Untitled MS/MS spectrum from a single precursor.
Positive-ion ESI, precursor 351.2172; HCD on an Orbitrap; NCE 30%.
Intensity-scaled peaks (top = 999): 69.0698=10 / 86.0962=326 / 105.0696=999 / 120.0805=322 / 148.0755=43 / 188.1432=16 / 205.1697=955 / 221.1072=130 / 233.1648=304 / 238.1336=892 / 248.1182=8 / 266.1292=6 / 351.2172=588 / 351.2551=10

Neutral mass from [M+H]+: 351.2172 - 1.0073 = 350.2099 Da.
Within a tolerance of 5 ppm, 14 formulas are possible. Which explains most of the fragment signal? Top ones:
C11H24F2N10O -1.0 ppm, 99%
C16H26F4N4 +1.6 ppm, 65%
C21H26N4O -2.1 ppm, 100%
C14H23FN10 +2.3 ppm, 91%
The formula C21H26N4O best accounts for the observed fragments, at -2.1 ppm and RDBE 11.
Main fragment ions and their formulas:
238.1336 C15H16N3+, loss of C6H11NO
205.1697 C13H21N2+, loss of C8H6N2O
120.0805 C8H10N+, loss of C13H17N3O
105.0696 C8H9+, loss of C13H18N4O
86.0962 C5H12N+, loss of C16H15N3O
The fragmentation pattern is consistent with CC(C)(C)C(N)C(=O)NCc1cccc(Cn2cnc3ccccc32)c1, formula C21H26N4O.
